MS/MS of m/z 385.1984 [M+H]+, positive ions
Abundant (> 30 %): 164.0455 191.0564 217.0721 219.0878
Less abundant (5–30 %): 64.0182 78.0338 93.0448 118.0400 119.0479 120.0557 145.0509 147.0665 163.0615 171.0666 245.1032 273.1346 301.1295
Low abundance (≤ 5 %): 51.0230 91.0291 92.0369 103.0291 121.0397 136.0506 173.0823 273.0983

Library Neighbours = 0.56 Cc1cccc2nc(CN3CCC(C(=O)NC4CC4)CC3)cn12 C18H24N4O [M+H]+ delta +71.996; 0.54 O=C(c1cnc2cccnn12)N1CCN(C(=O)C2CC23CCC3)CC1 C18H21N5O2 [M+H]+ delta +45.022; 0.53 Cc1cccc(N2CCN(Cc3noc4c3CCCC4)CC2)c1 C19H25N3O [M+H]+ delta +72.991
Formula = C19H24N6O3
Smiles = C(C)(C)c1noc(C2CCN(c3nc4cc(C(=O)O)cnc4n3CC)CC2)n1
Instrument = Orbitrap ID-X, MSn scans merged into one pseudo-MS2
Collision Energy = merged NCE 20/40/45/60
